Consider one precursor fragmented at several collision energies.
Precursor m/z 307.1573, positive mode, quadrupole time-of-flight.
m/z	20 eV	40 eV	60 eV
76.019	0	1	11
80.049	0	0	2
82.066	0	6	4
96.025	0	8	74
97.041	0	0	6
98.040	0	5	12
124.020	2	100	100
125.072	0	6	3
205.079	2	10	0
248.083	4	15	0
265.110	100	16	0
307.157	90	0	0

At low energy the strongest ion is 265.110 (C12H14FN4O2+), but at high energy 124.020 (C6H3FNO+) outgrows it.
Name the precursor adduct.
[M+H]+
Composition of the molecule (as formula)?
C15H19FN4O2
Predicted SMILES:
CC(C)N1C(=O)NC2CN(C(=O)c3ccncc3F)CCC21
